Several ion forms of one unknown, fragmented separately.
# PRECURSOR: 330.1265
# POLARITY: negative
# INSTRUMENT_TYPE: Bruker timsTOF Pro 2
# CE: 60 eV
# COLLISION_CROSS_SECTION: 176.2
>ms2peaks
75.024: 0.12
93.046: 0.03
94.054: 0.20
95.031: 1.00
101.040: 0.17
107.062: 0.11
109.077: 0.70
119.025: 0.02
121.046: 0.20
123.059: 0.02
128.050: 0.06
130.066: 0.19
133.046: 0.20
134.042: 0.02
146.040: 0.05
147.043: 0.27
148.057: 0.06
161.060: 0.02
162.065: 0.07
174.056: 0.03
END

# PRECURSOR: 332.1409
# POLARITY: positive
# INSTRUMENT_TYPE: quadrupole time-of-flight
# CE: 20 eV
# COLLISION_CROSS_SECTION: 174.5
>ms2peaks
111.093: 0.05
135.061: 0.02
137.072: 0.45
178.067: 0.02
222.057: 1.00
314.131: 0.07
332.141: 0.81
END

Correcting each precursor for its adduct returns 331.1338 from 330.1265 as [M-H]-; 331.1336 from 332.1409 as [M+H]+.
1. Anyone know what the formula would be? C17H18FN3O3
2. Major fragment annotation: from the [M+H]+ precursor, 314.131 C17H17FN3O2+, 222.057 C11H9FNO3+, 111.093 C6H11N2+
3. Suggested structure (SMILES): Cc1nn(C)c(C)c1C(=O)N1CCc2c(F)ccc(C(=O)O)c2C1
